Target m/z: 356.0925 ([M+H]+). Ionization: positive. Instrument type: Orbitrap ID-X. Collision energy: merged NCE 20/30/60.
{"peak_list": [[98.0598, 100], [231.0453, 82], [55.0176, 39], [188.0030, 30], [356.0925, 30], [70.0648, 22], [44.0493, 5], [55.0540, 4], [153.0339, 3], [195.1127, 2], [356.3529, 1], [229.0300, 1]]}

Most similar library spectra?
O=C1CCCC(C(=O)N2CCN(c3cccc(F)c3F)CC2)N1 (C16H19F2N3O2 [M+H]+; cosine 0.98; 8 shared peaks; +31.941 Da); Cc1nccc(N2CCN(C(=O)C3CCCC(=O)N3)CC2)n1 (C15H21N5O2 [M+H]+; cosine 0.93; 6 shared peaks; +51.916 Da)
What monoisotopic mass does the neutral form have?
355.0854
What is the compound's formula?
C16H19Cl2N3O2
Can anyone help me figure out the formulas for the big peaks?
231.0453 C10H13Cl2N2+, 98.0598 C5H8NO+, 55.0176 C3H3O+
Give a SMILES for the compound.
O=C1CCCC(C(=O)N2CCN(c3c(Cl)cccc3Cl)CC2)N1
